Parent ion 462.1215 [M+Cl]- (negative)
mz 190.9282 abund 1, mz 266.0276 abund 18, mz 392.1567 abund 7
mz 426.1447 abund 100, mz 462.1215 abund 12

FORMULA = C18H23F6N3S
NEUTRAL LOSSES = ClH (hydrogen chloride) to 426.1447
SMILES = CN(C)C1CCCCC1NC(=S)NCc1cc(C(F)(F)F)cc(C(F)(F)F)c1
INSTRUMENT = Orbitrap ID-X
COLLISION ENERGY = merged NCE 20/30/60
